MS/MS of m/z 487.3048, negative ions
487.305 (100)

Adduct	[M-H]-
Neutral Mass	488.3138
Candidate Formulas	C23H45FN6S2 (-2.1 ppm), C27H46F2O3S (-3.1 ppm), C29H44O6 (-3.5 ppm); 51 CHNOPSFCl formulas within 5 ppm
Formula	C29H44O6
Instrument	Orbitrap ID-X
Collision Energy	NCE 20%
